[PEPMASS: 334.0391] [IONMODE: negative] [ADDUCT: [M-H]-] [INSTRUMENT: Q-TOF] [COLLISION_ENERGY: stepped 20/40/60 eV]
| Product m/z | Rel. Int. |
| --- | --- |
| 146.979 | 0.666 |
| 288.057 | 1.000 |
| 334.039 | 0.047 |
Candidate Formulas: C15H13NO6S (+0.1 ppm), C8H8ClF2N9O2 (+1.9 ppm), C12H10F4N3O2P (+5.1 ppm), C11H15ClN3O5P (+7.7 ppm), C9H17ClF2N3O2PS (+8.4 ppm); 88 CHNOPSFCl formulas within 10 ppm
Formula: C15H13NO6S
Fragments: 146.979 C7HNOS-
Groups: carboxylic acid, sulfonamide, benzene ring
Smiles: O=C(O)c1cccc(CNS(=O)(=O)c2ccc3c(c2)OCO3)c1
Name: 3-[(1,3-dioxaindane-5-sulfonamido)methyl]benzoic acid
